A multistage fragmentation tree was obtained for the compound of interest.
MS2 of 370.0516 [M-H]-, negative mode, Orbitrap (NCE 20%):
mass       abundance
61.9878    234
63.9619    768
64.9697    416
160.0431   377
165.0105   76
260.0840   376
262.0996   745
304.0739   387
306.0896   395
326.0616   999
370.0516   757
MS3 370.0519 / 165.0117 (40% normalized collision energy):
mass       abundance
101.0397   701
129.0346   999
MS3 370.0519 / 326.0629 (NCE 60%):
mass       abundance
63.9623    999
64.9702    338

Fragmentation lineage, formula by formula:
C16H17ClNO5S-, minus C7H11NO4S gives C9H6ClO-
C16H17ClNO5S-, minus CO2 gives C15H17ClNO3S-
Q: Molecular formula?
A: C16H18ClNO5S
Q: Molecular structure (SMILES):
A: O=S1(=O)CCC(C(=O)O)C12CN(C(=O)CCc1ccccc1Cl)C2
